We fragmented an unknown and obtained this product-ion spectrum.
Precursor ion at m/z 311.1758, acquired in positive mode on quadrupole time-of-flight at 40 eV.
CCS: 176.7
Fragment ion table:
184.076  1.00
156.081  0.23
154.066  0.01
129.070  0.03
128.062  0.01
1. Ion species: [M+H]+
2. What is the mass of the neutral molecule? 310.1681
3. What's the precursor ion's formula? C19H23N2O2+
4. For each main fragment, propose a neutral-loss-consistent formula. 184.076 C12H10NO+, 156.081 C11H10N+
5. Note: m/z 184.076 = C12H10NO+
6. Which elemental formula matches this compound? C19H22N2O2
7. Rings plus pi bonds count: 10
8. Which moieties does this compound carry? amide; alcohol; benzene ring; pyridine; pyrrolidine
9. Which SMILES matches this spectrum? C(=O)(c1cc(C)cc2c(C)ccnc12)N1CCC(O)(C2CC2)C1
10. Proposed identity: 3-cyclopropyl-1-(4,6-dimethylquinoline-8-carbonyl)pyrrolidin-3-ol
